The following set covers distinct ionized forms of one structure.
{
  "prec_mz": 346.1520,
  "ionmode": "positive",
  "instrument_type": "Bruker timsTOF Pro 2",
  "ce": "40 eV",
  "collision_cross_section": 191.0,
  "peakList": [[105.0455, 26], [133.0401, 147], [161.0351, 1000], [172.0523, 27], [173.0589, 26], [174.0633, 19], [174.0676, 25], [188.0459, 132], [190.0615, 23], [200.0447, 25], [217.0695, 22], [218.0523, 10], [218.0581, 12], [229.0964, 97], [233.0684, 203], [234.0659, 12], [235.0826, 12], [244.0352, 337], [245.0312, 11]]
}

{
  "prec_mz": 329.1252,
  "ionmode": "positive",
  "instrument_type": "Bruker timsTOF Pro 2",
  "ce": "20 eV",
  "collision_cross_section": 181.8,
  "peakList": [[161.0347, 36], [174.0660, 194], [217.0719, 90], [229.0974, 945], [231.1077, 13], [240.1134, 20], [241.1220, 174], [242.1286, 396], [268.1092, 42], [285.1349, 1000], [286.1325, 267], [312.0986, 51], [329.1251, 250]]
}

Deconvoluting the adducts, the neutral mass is 345.1447 from 346.1520 as [M+H]+; 345.1445 from 329.1252 as [M+H-NH3]+.
State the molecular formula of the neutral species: C16H19N5O4
Note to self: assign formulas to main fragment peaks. from the [M+H]+ precursor, 244.0352 C11H6N3O4+; 233.0684 C10H9N4O3+; 188.0459 C9H6N3O2+; 161.0351 C8H5N2O2+; 133.0401 C7H5N2O+
Translate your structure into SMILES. NC(=O)C(NC(=O)c1ccc2c(c1)[nH]c(=O)n2C1CCCC1)C(N)=O
